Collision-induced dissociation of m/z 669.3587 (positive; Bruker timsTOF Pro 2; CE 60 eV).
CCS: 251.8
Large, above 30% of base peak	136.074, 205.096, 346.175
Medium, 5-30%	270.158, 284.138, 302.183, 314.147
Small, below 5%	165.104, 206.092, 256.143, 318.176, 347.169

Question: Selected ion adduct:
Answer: [2M+Na]+
Question: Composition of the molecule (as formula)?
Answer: C16H25N3O4
Question: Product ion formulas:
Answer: 346.175 C16H25N3NaO4+, 314.147 C15H21N3NaO3+, 302.183 C15H25N3NaO2+, 284.138 C14H19N3NaO2+, 270.158 C14H21N3NaO+, 256.143 C13H19N3NaO+, 136.074 C6H11NNaO+
Question: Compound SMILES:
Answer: CCC(CC)n1ccc(C(=O)N2CCCC2(COC)C(=O)O)n1
Question: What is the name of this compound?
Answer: 2-(methoxymethyl)-1-[1-(pentan-3-yl)-1H-pyrazole-3-carbonyl]pyrrolidine-2-carboxylic acid
